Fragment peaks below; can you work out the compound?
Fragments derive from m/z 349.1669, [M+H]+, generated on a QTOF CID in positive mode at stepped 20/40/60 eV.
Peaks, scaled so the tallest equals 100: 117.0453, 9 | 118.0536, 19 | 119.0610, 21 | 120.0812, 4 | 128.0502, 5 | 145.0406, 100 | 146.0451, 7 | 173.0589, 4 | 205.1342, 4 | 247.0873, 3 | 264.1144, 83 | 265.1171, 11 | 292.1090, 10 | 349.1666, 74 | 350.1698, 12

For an [M+H]+ ion, the uncharged species has mass 349.1669 - 1.0073 = 348.1596 Da.
For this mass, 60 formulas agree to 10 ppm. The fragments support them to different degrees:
C18H25N2O3P -1.9 ppm, 87%
C19H25ClN2O2 -2.4 ppm, 87%
C20H20N4O2 +2.9 ppm, 89%
C15H21ClN8 +5.3 ppm, 88%
Fragment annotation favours C20H20N4O2, with a +2.9 ppm error and RDBE of 13.
Working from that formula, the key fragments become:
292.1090 C17H14N3O2+, loss of C3H7N
264.1144 C16H14N3O+, loss of C4H7NO
145.0406 C8H5N2O+, loss of C12H16N2O
128.0502 C9H6N+, loss of C11H15N3O2
119.0610 C7H7N2+, loss of C13H14N2O2
118.0536 C7H6N2+, loss of C13H15N2O2
117.0453 C7H5N2+, loss of C13H16N2O2
Q: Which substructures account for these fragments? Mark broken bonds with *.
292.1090 *C(=O)C(Cc1ccccc1)NC(=O)c1c[nH]c2ncccc12
264.1144 *C(Cc1ccccc1)NC(=O)c1c[nH]c2ncccc12
145.0406 *C(=O)c1c[nH]c2ncccc12
119.0610 *c1c[nH]c2ncccc12
Annotation: O=C(NC(Cc1ccccc1)C(=O)NC1CC1)c1c[nH]c2ncccc12, C20H20N4O2
